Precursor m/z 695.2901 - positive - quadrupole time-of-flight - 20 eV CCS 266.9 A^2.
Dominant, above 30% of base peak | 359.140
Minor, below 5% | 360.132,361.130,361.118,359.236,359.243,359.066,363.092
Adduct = [2M+Na]+
Neutral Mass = 336.1508
Formula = C17H24N2O3S
Fragments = 359.140 C17H24N2NaO3S+
